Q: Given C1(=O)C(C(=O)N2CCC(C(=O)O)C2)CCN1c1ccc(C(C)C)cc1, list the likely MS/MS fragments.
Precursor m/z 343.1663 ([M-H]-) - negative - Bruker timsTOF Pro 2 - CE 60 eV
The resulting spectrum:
BEGIN PEAKS
114.056	100 <C5H8NO2->
174.128	32 <C12H16N->
202.125	8 <C13H16NO->
END PEAKS
CCS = 206.1
